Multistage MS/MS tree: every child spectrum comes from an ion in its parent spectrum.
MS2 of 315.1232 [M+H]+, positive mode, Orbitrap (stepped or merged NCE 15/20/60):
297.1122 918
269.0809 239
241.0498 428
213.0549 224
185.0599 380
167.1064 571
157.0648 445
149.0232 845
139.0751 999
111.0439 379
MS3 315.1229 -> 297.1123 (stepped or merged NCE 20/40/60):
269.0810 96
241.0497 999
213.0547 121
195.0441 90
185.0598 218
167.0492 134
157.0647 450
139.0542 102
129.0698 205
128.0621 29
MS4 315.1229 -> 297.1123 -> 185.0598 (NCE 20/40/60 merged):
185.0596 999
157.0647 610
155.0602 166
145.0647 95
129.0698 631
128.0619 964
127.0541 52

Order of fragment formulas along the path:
C18H19O5+ -(H2O)-> C18H17O4+
1. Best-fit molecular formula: C18H18O5
2. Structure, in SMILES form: CCOc1ccc(C(=O)c2ccccc2C(=O)O)cc1OCC
